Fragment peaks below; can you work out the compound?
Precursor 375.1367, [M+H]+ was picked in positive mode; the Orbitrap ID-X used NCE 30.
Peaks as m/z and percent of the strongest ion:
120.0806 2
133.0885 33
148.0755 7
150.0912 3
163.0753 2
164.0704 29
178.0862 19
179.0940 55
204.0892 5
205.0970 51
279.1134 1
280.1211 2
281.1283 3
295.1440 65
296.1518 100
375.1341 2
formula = C19H22N2O4S
smiles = COc1ccc(C2=NN(S(C)(=O)=O)C(c3cccc(C)c3)C2)cc1OC
